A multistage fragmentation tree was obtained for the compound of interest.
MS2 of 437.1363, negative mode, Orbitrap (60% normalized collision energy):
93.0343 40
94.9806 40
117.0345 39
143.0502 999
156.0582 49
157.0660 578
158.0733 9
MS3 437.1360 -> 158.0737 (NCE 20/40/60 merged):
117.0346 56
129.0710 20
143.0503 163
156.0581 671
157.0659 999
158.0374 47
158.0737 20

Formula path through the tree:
C26H20F3O3- -(C15H10F3O2)-> C11H10O-
1. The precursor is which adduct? [M-H]-
2. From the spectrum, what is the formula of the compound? C26H21F3O3
3. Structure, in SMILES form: C(Oc1ccc(C(C#CC)CC(=O)O)cc1)c1cccc(-c2ccc(C(F)(F)F)cc2)c1
